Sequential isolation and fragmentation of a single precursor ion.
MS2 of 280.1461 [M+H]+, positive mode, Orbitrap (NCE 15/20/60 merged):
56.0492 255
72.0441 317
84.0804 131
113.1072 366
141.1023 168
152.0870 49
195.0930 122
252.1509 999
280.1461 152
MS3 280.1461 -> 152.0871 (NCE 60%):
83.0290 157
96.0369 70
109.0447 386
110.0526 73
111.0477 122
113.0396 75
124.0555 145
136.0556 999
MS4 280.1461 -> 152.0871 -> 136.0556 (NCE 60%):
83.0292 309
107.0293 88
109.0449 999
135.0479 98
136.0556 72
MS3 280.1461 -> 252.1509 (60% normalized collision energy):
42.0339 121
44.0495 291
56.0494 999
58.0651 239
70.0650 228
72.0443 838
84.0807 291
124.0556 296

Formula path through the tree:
C14H19FN3O2+ -(CO)-> C13H19FN3O+
{"formula": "C14H18FN3O2", "smiles": "CCC1C(=O)NCCN1CC(=O)Nc1cccc(F)c1"}
